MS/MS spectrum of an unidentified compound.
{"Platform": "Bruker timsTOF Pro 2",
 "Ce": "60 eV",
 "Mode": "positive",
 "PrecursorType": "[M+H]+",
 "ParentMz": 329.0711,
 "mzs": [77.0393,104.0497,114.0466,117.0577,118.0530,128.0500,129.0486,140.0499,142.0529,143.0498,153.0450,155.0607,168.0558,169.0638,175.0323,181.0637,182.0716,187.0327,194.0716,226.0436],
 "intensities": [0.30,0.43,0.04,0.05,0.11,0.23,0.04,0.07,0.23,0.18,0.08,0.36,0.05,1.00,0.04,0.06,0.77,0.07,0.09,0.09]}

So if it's [M+H]+, the molecule itself is 329.0711 - 1.0073 = 328.0638 Da.
95 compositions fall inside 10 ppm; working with C15H12N4O3S (+2.5 ppm; RDBE 12).
Formulas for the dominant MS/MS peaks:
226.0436 C12H8N3S+, loss of C3H5NO3
128.0500 C9H6N+, loss of C6H7N3O3S
77.0393 C6H5+, loss of C9H8N4O3S; phenyl
Portions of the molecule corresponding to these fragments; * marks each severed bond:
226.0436 *c1csc(-c2cnn(-c3ccccc3)c2)n1
77.0393 *c1ccccc1
We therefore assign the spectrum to NC(=O)COC(=O)c1csc(-c2cnn(-c3ccccc3)c2)n1, a compound of formula C15H12N4O3S.
